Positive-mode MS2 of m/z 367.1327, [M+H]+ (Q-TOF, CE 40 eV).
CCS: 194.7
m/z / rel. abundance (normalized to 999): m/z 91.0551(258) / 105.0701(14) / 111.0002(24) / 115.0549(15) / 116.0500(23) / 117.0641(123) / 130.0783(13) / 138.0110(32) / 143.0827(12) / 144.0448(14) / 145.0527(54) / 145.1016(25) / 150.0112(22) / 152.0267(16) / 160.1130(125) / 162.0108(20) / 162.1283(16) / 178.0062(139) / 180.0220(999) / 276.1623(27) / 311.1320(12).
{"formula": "C20H19ClN4O", "smiles": "O=C(c1cn(-c2cccc(Cl)c2)nn1)N1CCC(c2ccccc2)CC1"}
